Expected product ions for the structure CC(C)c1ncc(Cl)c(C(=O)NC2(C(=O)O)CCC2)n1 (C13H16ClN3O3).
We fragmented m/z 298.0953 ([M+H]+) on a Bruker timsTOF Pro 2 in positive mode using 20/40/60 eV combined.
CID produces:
big peaks, above 30% of base peak: 112.9909 [C4H2ClN2+] 155.0380 [C7H8ClN2+] 224.0961 [C11H15ClN3+] 252.0906 [C12H15ClN3O+]
mid-size peaks, 5-30%: 85.9799 171.0690 298.0962 [C13H17ClN3O3+]
small peaks, below 5%: 183.0688
CCS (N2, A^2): 166.0
